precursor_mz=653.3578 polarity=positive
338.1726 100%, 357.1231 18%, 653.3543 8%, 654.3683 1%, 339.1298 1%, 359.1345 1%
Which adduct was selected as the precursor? [2M+Na]+. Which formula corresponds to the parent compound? C19H25NO3. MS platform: Bruker timsTOF Pro 2. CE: 20 eV. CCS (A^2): 269.0.
